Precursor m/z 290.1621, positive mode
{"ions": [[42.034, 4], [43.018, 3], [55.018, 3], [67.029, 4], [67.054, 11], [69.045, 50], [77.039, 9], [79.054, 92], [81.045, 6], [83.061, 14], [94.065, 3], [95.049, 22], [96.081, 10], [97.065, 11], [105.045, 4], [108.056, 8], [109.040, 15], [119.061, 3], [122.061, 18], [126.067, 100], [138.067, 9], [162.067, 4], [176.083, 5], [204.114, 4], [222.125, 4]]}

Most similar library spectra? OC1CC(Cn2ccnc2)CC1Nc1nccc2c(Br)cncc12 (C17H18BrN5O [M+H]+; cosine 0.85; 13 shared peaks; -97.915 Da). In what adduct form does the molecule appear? [M+H]+. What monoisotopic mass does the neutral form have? 289.1539. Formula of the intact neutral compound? C14H19N5O2. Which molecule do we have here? rac-2-{[(1R,2R)-2-hydroxy-4-[(1H-pyrazol-1-yl)methyl]cyclopentyl]amino}-6-methylpyrimidin-4-ol. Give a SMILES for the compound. Cc1cc(=O)[nH]c(NC2CC(Cn3cccn3)CC2O)n1. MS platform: Orbitrap ID-X. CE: 60% (normalized).
